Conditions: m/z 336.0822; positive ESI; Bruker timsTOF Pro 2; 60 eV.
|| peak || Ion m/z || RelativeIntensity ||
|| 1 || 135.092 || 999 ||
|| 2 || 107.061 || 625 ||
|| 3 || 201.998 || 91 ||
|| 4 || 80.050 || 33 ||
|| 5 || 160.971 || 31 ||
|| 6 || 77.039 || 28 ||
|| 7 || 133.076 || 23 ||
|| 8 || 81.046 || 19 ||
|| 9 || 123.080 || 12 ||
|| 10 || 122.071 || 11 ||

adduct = [M+H]+
formula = C14H18BrN5
fragments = 201.998 C6H9BrN3+, 135.092 C8H11N2+, 107.061 C6H7N2+
name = 5-bromo-2,6-dimethyl-N-({4H,5H,6H,7H-pyrazolo[1,5-a]pyridin-3-yl}methyl)pyrimidin-4-amine
smiles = Cc1nc(C)c(Br)c(NCc2cnn3c2CCCC3)n1
